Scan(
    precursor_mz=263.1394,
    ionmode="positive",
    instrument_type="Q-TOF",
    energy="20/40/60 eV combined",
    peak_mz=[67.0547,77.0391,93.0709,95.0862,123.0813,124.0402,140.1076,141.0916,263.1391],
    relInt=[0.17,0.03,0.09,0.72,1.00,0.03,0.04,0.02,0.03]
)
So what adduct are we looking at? [M+H-CH3OH]+. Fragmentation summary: 123.0813 C8H11O+, 95.0862 C7H11+, 67.0547 C5H7+. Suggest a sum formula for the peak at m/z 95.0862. C7H11+. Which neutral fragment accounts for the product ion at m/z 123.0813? C6H8N2O2. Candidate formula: C15H22N2O4. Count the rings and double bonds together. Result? 6. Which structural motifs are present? ester; amide; methoxy. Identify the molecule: methyl 2-[2-(5-methyl-1,2-oxazol-3-yl)acetamido]cycloheptane-1-carboxylate. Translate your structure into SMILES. C(C(=O)NC1CCCCCC1C(=O)OC)c1cc(C)on1.
